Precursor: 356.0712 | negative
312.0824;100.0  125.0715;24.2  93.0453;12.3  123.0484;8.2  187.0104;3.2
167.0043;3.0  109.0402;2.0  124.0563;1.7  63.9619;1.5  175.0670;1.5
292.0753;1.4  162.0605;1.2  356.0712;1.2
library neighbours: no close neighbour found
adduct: [M-H]-
formula: C14H16FN3O5S
precursor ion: C14H15FN3O5S-
neutral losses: CO2 (carbon dioxide) to 312.0824
smiles: C(Cn1cc(S(=O)(=O)Nc2c(F)ccc(C)c2C(=O)O)cn1)OC
instrument: Orbitrap ID-X
collision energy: 30% (normalized)
